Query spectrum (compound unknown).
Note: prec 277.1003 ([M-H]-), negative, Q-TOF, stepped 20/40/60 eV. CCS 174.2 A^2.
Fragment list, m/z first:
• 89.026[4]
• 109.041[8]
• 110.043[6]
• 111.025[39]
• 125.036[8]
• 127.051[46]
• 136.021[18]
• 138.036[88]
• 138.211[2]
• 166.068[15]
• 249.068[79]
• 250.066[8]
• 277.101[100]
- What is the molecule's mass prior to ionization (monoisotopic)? 278.1067
- Looking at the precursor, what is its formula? C14H14FN2O3-
- Annotate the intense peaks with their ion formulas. 249.068 C12H10FN2O3-; 166.068 C9H9FNO-; 138.036 C7H5FNO-; 136.021 C7H3FNO-; 127.051 C5H7N2O2-; 125.036 C5H5N2O2-; 111.025 C6H4FO-; 109.041 C5H5N2O-
- Looking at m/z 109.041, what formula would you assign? C5H5N2O-
- Which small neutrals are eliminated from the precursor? C2H4 (ethylene) to 249.068
- Deduce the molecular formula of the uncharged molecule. C14H15FN2O3
- What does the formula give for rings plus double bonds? 8
- Which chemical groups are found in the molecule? amide, lactam, benzene ring, aryl fluoride
- Top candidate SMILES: O=C1CCC(C(=O)NC2CCOc3c(F)cccc32)N1
